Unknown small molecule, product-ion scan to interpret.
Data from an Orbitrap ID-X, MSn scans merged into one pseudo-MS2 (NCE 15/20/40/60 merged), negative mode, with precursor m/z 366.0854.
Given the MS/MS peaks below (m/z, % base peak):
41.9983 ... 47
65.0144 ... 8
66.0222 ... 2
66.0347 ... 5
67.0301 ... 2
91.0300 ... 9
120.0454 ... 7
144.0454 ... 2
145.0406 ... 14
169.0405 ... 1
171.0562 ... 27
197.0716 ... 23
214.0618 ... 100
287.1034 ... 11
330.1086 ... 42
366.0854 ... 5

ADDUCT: [M+Cl]-
NEUTRAL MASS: 331.1168
FRAGMENTS: 330.1086 C16H16N3O5-, 287.1034 C15H15N2O4-, 214.0618 C11H8N3O2-, 145.0406 C8H5N2O-, 41.9983 CNO-
NEUTRAL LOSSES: ClH (hydrogen chloride) to 330.1086
DIAGNOSTIC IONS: 41.9983 = cyanate
FORMULA: C16H17N3O5
CLASS: Pyrimidine nucleosides / Pyrimidine 2-deoxyribonucleosides
NAME: N4-Benzoyl-2'-deoxycytidine
SMILES: O=C(Nc1ccn(C2CC(O)C(CO)O2)c(=O)n1)c1ccccc1
